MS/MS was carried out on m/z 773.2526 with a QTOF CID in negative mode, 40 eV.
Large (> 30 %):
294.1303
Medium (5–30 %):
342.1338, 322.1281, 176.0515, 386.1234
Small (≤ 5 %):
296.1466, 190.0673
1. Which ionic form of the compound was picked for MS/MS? [2M-H]-
2. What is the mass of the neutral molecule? 387.1304
3. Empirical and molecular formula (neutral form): C21H22FNO3S
4. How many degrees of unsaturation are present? 11
5. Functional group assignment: carboxylic acid; amide; thioether; benzene ring; piperidine; aryl fluoride
6. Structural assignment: CSCc1cc(C(=O)N2CCC(C(=O)O)(c3ccccc3)CC2)ccc1F
